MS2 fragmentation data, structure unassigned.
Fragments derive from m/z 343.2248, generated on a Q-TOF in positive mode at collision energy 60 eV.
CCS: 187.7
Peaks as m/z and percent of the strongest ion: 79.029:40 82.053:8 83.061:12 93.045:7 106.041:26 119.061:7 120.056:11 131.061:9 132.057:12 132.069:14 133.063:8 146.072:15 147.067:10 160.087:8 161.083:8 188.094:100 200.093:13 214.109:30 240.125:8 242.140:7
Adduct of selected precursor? [M+H]+
Which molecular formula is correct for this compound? C18H26N6O
Proposed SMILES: CCN(CC)C(=O)C1CCN(c2ccc(-n3ccc(C)n3)nn2)CC1
State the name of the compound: N,N-diethyl-1-[6-(3-methyl-1H-pyrazol-1-yl)pyridazin-3-yl]piperidine-4-carboxamide
